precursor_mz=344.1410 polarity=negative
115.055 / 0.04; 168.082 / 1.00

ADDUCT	[M-H]-
CANDIDATE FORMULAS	C21H19N3O2 (+1.6 ppm), C13H20F5N3O2 (+2.1 ppm), C11H25F2N5OS2 (+4.1 ppm), C18H23N3O2S (-8.2 ppm); 59 CHNOPSFCl formulas within 10 ppm
FORMULA	C21H19N3O2
PRECURSOR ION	C21H18N3O2-
GROUPS	amide, benzene ring, pyridine
SMILES	Cc1nc(-c2ccccc2)ccc1C(=O)NC(C(N)=O)c1ccccc1
NAME	2-[(2-methyl-6-phenylpyridin-3-yl)formamido]-2-phenylacetamide
INSTRUMENT	Bruker timsTOF Pro 2
COLLISION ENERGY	60 eV
CCS	191.9
